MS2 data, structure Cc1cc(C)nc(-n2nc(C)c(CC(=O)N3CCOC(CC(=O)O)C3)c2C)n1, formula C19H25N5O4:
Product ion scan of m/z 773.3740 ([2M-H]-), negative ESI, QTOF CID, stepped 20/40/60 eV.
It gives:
minor: 215.1297, 241.1110
major: 386.1828, 144.0665
CCS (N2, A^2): 275.6
